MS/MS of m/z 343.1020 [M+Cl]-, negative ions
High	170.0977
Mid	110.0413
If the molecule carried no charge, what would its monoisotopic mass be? 308.1325
Which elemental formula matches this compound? C19H17FN2O
Inferred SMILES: CCc1nc2ccccc2c(C(=O)Nc2ccc(F)cc2)c1C
Instrument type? Orbitrap ID-X
Collision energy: NCE 60%
